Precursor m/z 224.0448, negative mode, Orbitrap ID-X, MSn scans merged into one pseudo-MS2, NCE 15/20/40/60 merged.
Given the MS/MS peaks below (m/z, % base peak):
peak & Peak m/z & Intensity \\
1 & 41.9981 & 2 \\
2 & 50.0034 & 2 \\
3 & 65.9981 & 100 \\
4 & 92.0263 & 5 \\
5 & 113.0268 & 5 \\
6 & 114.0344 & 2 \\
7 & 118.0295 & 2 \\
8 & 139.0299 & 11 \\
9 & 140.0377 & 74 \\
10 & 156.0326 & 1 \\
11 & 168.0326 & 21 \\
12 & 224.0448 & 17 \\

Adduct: [M]-
Candidate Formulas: C10H4N6O (-1.8 ppm), C15H6F2 (+2.2 ppm), C12H7F3O (-2.9 ppm), C9H8N2O5 (+4.2 ppm), C7H13FN2OS2 (-4.8 ppm); 12 CHNOPSFCl formulas within 5 ppm
Formula: C10H4N6O
Smiles: O=C1c2ccccc2-c2nn3nnnc3nc21
